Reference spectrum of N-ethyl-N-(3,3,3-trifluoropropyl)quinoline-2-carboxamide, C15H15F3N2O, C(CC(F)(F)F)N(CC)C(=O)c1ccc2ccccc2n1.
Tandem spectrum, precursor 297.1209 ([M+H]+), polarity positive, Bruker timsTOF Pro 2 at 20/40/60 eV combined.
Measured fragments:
M/Z: 128.0500, 297.1210, 156.0450, 101.0389, 77.0389
rel_int: 1.00, 0.29, 0.13, 0.08, 0.03
assignment: C9H6N+, C15H16F3N2O+, C10H6NO+, -, C6H5+
CCS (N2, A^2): 161.4
